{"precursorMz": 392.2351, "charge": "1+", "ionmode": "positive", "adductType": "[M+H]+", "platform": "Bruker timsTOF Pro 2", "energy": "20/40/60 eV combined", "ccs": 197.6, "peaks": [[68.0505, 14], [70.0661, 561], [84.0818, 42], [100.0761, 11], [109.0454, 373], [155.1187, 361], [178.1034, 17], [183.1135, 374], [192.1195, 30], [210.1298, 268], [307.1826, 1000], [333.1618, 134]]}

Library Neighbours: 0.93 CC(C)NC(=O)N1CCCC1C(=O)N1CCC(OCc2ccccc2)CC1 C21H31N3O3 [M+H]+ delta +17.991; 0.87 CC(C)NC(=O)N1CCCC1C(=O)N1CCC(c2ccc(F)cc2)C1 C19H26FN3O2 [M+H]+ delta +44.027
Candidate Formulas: C16H33F4N3OS (-0.6 ppm), C12H32F2N7O3P (+1.5 ppm), C21H30FN3O3 (+1.8 ppm), C21H33ClF3N (+6.3 ppm); 44 CHNOPSFCl formulas within 10 ppm
Formula: C21H30FN3O3
Diagnostic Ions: 109.0454 = fluorobenzyl; 84.0818 = tetrahydropyridinium (piperidine type); 70.0661 = pyrrolinium (proline/pyrrolidine immonium)
Groups: amide; urea; benzene ring; piperidine; pyrrolidine; aryl fluoride
Smiles: CC(C)NC(=O)N1CCCC1C(=O)N1CCC(OCc2ccc(F)cc2)CC1
